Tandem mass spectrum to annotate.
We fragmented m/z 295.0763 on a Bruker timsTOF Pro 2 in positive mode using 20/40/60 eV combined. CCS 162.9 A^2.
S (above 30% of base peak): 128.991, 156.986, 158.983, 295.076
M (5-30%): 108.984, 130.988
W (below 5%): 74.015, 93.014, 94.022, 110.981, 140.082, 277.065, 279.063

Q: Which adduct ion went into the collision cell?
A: [M+H]+
Q: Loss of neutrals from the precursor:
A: H2O (water) to 277.065
Q: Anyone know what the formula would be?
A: C13H12ClFN4O
Q: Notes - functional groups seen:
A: amide; benzene ring; aryl fluoride; aryl chloride
Q: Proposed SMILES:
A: O=C(Nc1nnc2n1CCCC2)c1c(F)cccc1Cl
